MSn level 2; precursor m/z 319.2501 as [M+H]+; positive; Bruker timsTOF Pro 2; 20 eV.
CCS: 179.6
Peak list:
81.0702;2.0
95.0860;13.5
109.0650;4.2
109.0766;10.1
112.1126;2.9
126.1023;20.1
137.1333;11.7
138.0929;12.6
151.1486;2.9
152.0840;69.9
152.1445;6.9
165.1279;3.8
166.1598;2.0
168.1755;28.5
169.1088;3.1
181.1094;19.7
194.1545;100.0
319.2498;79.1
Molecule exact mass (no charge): 318.2420. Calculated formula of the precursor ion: C18H31N4O+. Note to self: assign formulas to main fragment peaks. 194.1545 C12H20NO+, 181.1094 C8H13N4O+, 168.1755 C11H22N+, 152.0840 C7H10N3O+, 138.0929 C8H12NO+, 137.1333 C10H17+, 126.1023 C6H12N3+, 95.0860 C7H11+. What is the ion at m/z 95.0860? C7H11+. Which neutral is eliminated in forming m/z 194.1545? C6H11N3. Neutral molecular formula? C18H30N4O. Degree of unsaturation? 6. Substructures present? urea, pyrazole. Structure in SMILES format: CC(C)C1N(C(=O)NCCc2cnn(C)c2)CC12CCCCC2.
